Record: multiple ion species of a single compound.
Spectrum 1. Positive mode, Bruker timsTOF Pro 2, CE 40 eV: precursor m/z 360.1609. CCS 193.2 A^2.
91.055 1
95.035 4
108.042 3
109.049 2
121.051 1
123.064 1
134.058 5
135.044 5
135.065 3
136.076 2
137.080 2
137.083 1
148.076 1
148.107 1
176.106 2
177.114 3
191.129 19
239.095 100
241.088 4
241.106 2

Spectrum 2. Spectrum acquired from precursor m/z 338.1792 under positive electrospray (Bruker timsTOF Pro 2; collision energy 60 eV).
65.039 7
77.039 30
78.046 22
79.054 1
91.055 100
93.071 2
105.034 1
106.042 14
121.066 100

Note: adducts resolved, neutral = 337.1717 from 360.1609 as [M+Na]+, 337.1719 from 338.1792 as [M+H]+.
What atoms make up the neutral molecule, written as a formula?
C18H27NO3S
Fragment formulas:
from the [M+H]+ precursor, 121.066 C8H9O+, 106.042 C7H6O+, 91.055 C7H7+, 78.046 C6H6+, 77.039 C6H5+
Compound:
N-cyclooctyl-2-[(3-methoxyphenyl)methanesulfinyl]acetamide
Give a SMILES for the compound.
COc1cccc(CS(=O)CC(=O)NC2CCCCCCC2)c1
